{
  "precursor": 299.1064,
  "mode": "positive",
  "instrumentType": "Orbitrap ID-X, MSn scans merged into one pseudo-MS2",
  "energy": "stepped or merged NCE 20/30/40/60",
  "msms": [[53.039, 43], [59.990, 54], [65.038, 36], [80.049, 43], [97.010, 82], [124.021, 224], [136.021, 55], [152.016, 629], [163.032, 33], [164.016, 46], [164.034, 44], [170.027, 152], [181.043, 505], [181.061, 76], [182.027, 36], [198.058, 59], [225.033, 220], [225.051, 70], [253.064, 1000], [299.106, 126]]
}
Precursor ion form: [M+H]+. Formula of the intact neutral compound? C13H18N2O4S. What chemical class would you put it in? Organoheterocyclic compounds / Thiophenes. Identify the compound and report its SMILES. CCOC(=O)c1c(N)sc2c1CCN(C(=O)OCC)C2.
